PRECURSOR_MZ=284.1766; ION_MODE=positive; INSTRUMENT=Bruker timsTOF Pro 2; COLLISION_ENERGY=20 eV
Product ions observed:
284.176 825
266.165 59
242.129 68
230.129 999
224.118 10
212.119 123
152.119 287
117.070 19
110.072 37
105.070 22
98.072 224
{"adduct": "[M+H]+", "formula": "C17H21N3O", "smiles": "Cc1cnn(CC2CC2)c1NC(=O)CCc1ccccc1"}
